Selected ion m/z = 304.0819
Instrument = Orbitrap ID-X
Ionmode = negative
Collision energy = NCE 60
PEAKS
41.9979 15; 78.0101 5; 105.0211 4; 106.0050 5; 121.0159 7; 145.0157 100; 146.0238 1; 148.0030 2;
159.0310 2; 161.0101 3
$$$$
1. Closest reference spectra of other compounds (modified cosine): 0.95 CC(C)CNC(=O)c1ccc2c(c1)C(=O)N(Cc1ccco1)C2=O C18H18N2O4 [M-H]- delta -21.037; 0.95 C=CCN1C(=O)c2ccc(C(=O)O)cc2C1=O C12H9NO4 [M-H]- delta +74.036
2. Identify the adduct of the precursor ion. [M-H]-
3. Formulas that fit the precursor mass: C15H15NO6 (-2.5 ppm), C11H11F4N5O (-2.6 ppm), C13H15ClF3N3 (-4.9 ppm); 19 CHNOPSFCl formulas within 5 ppm
4. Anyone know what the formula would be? C15H15NO6
5. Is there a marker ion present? 41.9979 = cyanate
6. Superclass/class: Carboxylic acids and derivatives / Amino acids, peptides, and analogues
7. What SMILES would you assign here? CC(C)CC(C(=O)O)N1C(=O)c2ccc(C(=O)O)cc2C1=O
